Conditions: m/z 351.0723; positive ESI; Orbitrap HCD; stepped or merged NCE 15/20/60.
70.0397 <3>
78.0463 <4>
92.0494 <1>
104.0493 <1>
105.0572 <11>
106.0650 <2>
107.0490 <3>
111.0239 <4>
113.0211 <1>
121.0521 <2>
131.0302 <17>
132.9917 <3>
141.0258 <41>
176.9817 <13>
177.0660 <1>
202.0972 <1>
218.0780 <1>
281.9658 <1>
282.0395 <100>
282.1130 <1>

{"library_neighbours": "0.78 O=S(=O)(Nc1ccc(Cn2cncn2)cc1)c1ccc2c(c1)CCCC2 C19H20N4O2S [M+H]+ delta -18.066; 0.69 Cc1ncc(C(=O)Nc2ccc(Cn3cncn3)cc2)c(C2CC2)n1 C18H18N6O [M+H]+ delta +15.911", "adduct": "[M+H]+", "candidate_formulas": "C15H12F2N4O2S (+0.3 ppm), C8H20FN4O4PS2 (+0.7 ppm), C9H18Cl2F2N6S (-2.4 ppm), C10H13ClF2N8S (+2.8 ppm), C14H17ClF2N2O2S (-4.9 ppm); 64 CHNOPSFCl formulas within 5 ppm", "formula": "C15H12F2N4O2S", "fragments": "282.0395 C13H10F2NO2S+; 176.9817 C6H3F2O2S+", "groups": "aniline nitrogen, sulfonamide, benzene ring, aryl fluoride", "name": "3,5-DIFLUORO-N-{4-[(1H-1,2,4-TRIAZOL-1-YL)METHYL]PHENYL}BENZENE-1-SULFONAMIDE", "smiles": "O=S(=O)(Nc1ccc(Cn2cncn2)cc1)c1cc(F)cc(F)c1"}
